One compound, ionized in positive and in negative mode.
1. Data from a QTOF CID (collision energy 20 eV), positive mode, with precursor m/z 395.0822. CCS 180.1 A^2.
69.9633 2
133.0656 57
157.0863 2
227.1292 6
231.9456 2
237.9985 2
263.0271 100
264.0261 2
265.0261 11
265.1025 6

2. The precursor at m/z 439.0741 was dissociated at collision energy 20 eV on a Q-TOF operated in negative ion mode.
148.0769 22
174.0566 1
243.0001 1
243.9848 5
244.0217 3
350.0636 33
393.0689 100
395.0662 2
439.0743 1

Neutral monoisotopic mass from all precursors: 394.0749 from 395.0822 as [M+H]+, 394.0759 from 439.0741 as [M+HCOO]-.
Q: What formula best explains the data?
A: C18H19ClN2O4S
Q: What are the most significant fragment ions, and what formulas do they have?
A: from the [M+H]+ precursor, 133.0656 C9H9O+
Q: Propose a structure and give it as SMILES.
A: CC1Oc2ccccc2C1NC(=O)NCc1ccc(S(C)(=O)=O)c(Cl)c1
Q: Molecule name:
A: 1-[(3-chloro-4-methanesulfonylphenyl)methyl]-3-(2-methyl-2,3-dihydro-1-benzofuran-3-yl)urea
